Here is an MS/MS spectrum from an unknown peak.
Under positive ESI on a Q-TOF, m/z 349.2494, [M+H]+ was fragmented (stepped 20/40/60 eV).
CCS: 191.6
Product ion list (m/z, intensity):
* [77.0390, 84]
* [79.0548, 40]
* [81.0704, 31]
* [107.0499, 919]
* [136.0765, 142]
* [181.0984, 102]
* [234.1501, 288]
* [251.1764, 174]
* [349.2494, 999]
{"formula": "C20H32N2O3", "smiles": "CCC(C)(C)NC(=O)CN(Cc1cccc(O)c1)C1CCC(O)CC1", "name": "2-[(4-hydroxycyclohexyl)[(3-hydroxyphenyl)methyl]amino]-N-(2-methylbutan-2-yl)acetamide"}
